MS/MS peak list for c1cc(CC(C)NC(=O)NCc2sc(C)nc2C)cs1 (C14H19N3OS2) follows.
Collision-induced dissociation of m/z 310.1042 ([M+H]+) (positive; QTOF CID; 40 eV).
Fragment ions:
85.0107 ... 2 <C4H5S+>
97.0111 ... 2 <C5H5S+>
102.0372 ... 2
114.0375 ... 7 <C5H8NS+>
126.0375 ... 14 <C6H8NS+>
127.0453 ... 16 <C6H9NS+>
169.0435 ... 100 <C7H9N2OS+>
171.0405 ... 5
